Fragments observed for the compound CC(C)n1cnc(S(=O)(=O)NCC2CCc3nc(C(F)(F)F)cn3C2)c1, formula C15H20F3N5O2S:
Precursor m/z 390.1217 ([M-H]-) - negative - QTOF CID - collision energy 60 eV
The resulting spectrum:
77.9664, 3% NO2S-; 88.0005, 4%; 88.0033, 3%; 109.0775, 9% C6H9N2-; 129.0462, 6% C8H5N2-; 146.0031, 9% C3H4N3O2S-; 148.0259, 100%; 149.0508, 4%; 189.0652, 27% C8H8F3N2-
CCS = 194.4
